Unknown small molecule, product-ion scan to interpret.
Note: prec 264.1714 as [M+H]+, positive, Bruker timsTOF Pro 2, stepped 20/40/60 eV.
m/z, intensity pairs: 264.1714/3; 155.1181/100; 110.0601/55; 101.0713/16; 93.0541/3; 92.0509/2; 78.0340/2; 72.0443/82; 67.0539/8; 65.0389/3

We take [M+H]+, so the intact neutral weighs 264.1714 - 1.0073 = 263.1641 Da.
For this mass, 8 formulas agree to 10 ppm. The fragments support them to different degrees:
C7H21N9S +0.2 ppm, 41%
C11H22FN3O3 -1.5 ppm, 78%
C14H21N3O2 +2.8 ppm, 99%
C7H18FN9O +8.7 ppm, 98%
C11H25N3O2S -10.0 ppm, 77%
Coverage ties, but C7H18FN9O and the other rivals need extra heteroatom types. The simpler C14H21N3O2 is right (+2.8 ppm; RDBE 6).
Major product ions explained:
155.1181 C8H15N2O+, loss of C6H7NO
110.0601 C6H8NO+, loss of C8H14N2O
101.0713 C4H9N2O+, loss of C10H13NO
72.0443 C3H6NO+, loss of C11H16N2O
67.0539 C5H7+, loss of C9H15N3O2
Each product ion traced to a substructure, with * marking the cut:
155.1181 *C1CCN(C(=O)N(C)C)CC1
110.0601 *Oc1cccc(C)n1
72.0443 *C(=O)N(C)C
These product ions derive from Cc1cccc(OC2CCN(C(=O)N(C)C)CC2)n1, molecular formula C14H21N3O2.
Be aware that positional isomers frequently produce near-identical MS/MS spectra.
